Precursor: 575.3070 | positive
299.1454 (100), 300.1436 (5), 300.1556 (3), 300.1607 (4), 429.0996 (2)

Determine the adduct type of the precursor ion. [2M+Na]+. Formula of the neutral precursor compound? C14H20N4O2. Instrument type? Bruker timsTOF Pro 2. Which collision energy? 20 eV. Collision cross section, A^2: 225.3.
